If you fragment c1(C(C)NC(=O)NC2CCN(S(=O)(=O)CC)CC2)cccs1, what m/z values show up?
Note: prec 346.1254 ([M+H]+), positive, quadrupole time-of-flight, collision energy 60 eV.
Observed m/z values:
High (30-100%): 111.0267 [C6H7S+]. Mid (5-30%): 77.0387 84.0810 [C5H10N+] 67.0541 [C5H7+] 78.0462. Low (0-5%): 113.0225 122.0279 [C3H8NO2S+] 85.0103 [C4H5S+] 82.0651 [C5H8N+] 80.0497 [C5H6N+].
Ion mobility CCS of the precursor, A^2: 174.0
